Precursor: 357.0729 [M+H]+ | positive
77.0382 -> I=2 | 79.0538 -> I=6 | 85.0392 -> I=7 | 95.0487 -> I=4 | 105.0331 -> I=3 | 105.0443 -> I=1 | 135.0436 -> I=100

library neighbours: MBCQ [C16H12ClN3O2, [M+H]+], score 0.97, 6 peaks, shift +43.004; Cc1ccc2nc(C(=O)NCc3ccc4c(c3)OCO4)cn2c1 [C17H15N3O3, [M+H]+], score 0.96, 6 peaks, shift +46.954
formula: C18H16N2O2S2
precursor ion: C18H17N2O2S2+
diagnostic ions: 135.0436 = methylenedioxybenzyl or methoxybenzoyl
smiles: c1nc(SCc2ccc3c(c2)OCO3)c2c3c(sc2n1)CCCC3
instrument: Orbitrap ID-X
collision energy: NCE 60%
